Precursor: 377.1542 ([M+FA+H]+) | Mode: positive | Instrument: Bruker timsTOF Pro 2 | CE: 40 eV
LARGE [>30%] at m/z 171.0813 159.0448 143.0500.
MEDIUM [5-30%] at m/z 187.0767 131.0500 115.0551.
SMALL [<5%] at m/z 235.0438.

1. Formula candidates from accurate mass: C9H23ClN6O5 (-1.2 ppm), C18H22N2O2S (+3.8 ppm), C15H23F5S (-7.9 ppm); 57 CHNOPSFCl formulas within 10 ppm
2. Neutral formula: C18H22N2O2S
3. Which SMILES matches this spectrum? COc1ccc(C2(C(=O)NCc3nc(C)cs3)CCCC2)cc1
